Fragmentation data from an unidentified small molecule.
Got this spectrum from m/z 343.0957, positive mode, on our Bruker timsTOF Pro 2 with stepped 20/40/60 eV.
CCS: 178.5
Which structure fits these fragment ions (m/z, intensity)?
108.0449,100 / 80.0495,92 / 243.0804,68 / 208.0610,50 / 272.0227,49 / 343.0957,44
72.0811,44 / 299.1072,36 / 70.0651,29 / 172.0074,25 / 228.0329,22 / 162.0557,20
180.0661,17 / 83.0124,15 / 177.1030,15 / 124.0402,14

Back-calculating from [M+H]+, 343.0957 - 1.0073 yields a neutral mass of 342.0884 Da.
Considering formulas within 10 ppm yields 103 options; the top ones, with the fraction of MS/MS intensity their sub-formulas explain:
C12H20F2N2O3S2 +0.2 ppm, 94%
C14H18N2O6S -0.4 ppm, 100%
C16H15N4O3P +0.7 ppm, 100%
C15H11FN6O3 +2.2 ppm, 100%
Fragments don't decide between C14H18N2O6S and C16H15N4O3P here. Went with C14H18N2O6S (-0.4 ppm, RDBE 7).
Here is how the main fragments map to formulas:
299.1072 C13H19N2O4S+, loss of carbon dioxide (CO2)
272.0227 C10H10NO6S+, loss of pyrrolidine (C4H9N)
243.0804 C10H15N2O3S+, loss of C4H4O3
208.0610 C10H10NO4+, loss of C4H9NO2S
172.0074 C6H6NO3S+, loss of C8H13NO3
108.0449 C6H6NO+, loss of C8H13NO5S
80.0495 C5H6N+, loss of C9H13NO6S
72.0811 C4H10N+, loss of C10H9NO6S
70.0651 C4H8N+, loss of C10H11NO6S; pyrrolinium (proline/pyrrolidine immonium)
Rough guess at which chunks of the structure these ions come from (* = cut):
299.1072 *C(C)C(=O)Nc1cc(S(=O)(=O)N2CCCC2)ccc1O
272.0227 *S(=O)(=O)c1ccc(O)c(NC(=O)C(C)C(=O)O)c1
243.0804 *Nc1cc(S(=O)(=O)N2CCCC2)ccc1O
208.0610 *c1ccc(O)c(NC(=O)C(C)C(=O)O)c1
So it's CC(C(=O)O)C(=O)Nc1cc(S(=O)(=O)N2CCCC2)ccc1O, which fits C14H18N2O6S.
